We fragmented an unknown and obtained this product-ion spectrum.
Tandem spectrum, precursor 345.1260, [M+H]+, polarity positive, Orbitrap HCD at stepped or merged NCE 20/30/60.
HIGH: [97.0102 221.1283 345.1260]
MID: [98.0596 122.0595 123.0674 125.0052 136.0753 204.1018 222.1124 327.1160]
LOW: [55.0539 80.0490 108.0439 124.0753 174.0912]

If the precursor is [M+H]+, then M = 345.1260 - 1.0073 = 344.1187 Da.
formula_candidates=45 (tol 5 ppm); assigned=C18H20N2O3S; error=-2.2 ppm; rdbe=10
Explained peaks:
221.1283 C12H17N2O2+, loss of C6H4OS
125.0052 C6H5OS+, loss of C12H16N2O2
123.0674 C7H9NO+, loss of C11H12NO2S
98.0596 C5H8NO+, loss of C13H13NO2S
97.0102 C5H5S+, loss of C13H16N2O3
The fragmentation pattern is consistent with c1cc(OC)ccc1N1CC(CNC(=O)Cc2cccs2)CC1=O, formula C18H20N2O3S.
